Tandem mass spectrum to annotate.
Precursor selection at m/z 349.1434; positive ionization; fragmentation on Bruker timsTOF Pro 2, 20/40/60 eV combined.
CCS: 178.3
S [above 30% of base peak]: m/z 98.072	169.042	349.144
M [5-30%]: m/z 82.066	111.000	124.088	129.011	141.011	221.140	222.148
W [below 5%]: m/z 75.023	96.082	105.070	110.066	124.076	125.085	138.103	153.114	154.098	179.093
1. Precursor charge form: [M+H]+
2. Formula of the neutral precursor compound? C17H21ClN4O2
3. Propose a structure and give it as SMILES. Cc1nc(C)n(C2CN(C(=O)C(C)(C)Oc3cccc(Cl)c3)C2)n1
